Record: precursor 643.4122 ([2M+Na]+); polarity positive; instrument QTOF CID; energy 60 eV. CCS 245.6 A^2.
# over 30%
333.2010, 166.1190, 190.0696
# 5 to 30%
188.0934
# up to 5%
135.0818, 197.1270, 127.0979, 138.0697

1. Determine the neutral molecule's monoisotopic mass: 310.2117
2. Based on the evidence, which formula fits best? C14H26N6O2
3. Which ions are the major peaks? 333.2010 C14H26N6NaO2+, 190.0696 C6H9N5NaO+, 188.0934 C9H10N5+
4. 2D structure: CN(C)c1nnc(CNC(=O)N2CCCC2(C)CCCO)[nH]1
